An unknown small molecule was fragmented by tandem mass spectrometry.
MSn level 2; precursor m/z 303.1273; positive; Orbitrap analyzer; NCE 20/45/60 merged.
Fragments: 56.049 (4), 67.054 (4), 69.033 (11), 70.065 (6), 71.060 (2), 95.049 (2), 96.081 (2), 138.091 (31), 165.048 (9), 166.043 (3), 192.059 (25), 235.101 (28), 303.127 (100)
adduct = [M+H]+
formula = C15H18N4OS
smiles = Cc1csc2c(N3CCN(C(=O)C4CC4)CC3)ncnc12
name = 1-cyclopropanecarbonyl-4-{7-methylthieno[3,2-d]pyrimidin-4-yl}piperazine
